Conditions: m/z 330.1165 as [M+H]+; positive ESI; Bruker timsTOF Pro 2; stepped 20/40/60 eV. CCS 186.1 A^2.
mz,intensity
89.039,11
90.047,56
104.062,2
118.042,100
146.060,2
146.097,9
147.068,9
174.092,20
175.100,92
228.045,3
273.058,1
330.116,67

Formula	C18H19NO3S
Rdbe	10
Smiles	c1(C)ccc(S(=O)(=O)Cc2ccc(C(=O)N3CCC3)cc2)cc1
